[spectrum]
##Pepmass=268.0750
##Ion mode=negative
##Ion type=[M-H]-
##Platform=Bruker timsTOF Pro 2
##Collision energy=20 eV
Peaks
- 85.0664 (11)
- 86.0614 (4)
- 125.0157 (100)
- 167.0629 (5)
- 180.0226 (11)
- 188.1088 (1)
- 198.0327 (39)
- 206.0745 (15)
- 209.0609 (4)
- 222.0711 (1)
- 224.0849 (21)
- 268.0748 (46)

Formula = C13H16ClNO3
Smiles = CC(C)C(=O)N(CC(=O)O)Cc1ccc(Cl)cc1
Name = 2-{N-[(4-chlorophenyl)methyl]-2-methylpropanamido}acetic acid
